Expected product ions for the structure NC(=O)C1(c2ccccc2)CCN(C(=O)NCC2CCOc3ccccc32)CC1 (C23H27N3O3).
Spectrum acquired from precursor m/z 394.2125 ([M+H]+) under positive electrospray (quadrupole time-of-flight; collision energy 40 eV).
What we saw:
73.040 / 7 (C2H5N2O+)
91.055 / 5 (C7H7+)
115.055 / 2 (C9H7+)
117.070 / 8 (C9H9+)
128.063 / 8 (C10H8+)
129.070 / 16 (C10H9+)
131.086 / 27 (C10H11+)
143.086 / 50 (C11H11+)
145.102 / 9 (C11H13+)
147.081 / 10 (C10H11O+)
157.066 / 16 (C11H9O+)
158.097 / 5 (C11H12N+)
160.113 / 67 (C11H14N+)
186.092 / 41 (C12H12NO+)
188.108 / 33 (C12H14NO+)
190.087 / 2 (C11H12NO2+)
203.119 / 100 (C12H15N2O+)
231.114 / 3 (C13H15N2O2+)
CCS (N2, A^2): 190.5
